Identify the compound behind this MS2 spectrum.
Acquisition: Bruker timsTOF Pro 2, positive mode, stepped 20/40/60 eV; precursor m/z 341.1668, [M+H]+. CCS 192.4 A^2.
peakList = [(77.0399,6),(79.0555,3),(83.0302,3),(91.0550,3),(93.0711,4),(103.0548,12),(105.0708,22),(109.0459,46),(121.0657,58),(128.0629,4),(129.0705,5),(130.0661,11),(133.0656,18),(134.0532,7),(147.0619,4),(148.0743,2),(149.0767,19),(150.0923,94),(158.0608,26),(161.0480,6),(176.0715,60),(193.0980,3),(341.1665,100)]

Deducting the [M+H]+ adduct from the precursor gives 341.1668 - 1.0073 = 340.1595 Da.
Mass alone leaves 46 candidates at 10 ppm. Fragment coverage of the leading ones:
C17H22F2N2O3 -1.0 ppm, 100%
C20H21FN2O2 +2.4 ppm, 100%
C15H22ClFN6 +4.9 ppm, 100%
C13H18F2N8O +6.9 ppm, 100%
C17H25FN2O2S -7.5 ppm, 100%
Tie-break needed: C20H21FN2O2 = C17H22F2N2O3 on fragment coverage. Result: C20H21FN2O2 (+2.4 ppm, RDBE 11).
Diagnostic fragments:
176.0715 C10H10NO2+, loss of C10H12FN
161.0480 C9H7NO2+, loss of C11H15FN
149.0767 C10H10F+, loss of C10H12N2O2
147.0619 C10H8F+, loss of C10H14N2O2
134.0532 C9H7F+, loss of C11H15N2O2
109.0459 C7H6F+, loss of C13H16N2O2; fluorobenzyl
Which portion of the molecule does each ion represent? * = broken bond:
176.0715 *C(=O)N1CCc2ccc(O)cc2C1
149.0767 *C1CC(c2cccc(F)c2)C1
147.0619 *C1CC(c2cccc(F)c2)C1
134.0532 *CC(C*)c1cccc(F)c1
These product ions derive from O=C(NC1CC(c2cccc(F)c2)C1)N1CCc2ccc(O)cc2C1, molecular formula C20H21FN2O2.
